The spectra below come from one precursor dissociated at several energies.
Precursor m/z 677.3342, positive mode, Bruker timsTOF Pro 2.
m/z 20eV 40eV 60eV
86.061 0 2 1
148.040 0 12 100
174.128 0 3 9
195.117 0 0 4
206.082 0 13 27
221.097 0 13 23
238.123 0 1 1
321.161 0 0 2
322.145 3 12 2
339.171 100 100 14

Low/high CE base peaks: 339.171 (C20H23N2O3+) / 148.040 (C8H6NO2+).
Q: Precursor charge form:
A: [2M+H]+
Q: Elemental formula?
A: C20H22N2O3
Q: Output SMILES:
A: Cc1ccccc1C1CN(C(=O)c2ccc(C(N)=O)cc2)C(C)CO1
